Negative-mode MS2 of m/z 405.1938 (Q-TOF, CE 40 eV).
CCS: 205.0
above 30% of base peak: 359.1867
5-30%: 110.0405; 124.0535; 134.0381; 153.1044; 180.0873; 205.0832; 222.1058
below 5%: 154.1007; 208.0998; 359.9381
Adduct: [M+HCOO]-
Neutral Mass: 360.1962
Precursor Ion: C20H26FN4O4-
Fragments: 359.1867 C19H24FN4O2-, 222.1058 C11H13FN3O-, 110.0405 C6H5FN-
Neutral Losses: CH2O2 (formic acid from the adduct) to 359.1867
Formula: C19H25FN4O2
Rdbe: 9
Groups: lactam, aniline nitrogen, urea, benzene ring, pyrrolidine, aryl fluoride
Smiles: O=C(NC1CCN(c2ccc(F)cc2)C1)NC1CCN(C2CCC2)C1=O
